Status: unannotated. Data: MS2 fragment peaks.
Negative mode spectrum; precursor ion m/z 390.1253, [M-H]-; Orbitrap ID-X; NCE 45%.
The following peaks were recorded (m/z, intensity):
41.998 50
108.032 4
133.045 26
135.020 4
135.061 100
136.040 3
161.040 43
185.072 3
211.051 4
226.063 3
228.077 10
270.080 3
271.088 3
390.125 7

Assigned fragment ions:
228.077 C12H10N3O2-, 135.061 C9H8F-, 135.020 C6H3N2O2-, 133.045 C9H6F-, 41.998 CNO-
Assign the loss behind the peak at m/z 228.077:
C10H7FO
Are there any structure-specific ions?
41.998 = cyanate
Neutral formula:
C22H18FN3O3
Candidate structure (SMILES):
c1ccc(C(N)=O)cc1Oc1ccc(NC(=O)C2CC2c2ccc(F)cc2)cn1
